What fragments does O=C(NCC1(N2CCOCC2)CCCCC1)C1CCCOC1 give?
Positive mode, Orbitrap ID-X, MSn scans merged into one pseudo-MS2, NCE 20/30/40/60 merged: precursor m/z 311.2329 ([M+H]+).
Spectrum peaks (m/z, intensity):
Ion m/z	Int.
41.0386	9
43.0178	11
55.0542	45
57.0698	18
67.0541	50
85.0647	42
88.0755	13
93.0698	8
95.0854	100
112.1120	45
113.0596	32
124.0504	7
130.0862	16
152.0818	24
224.1647	38
311.2334	25
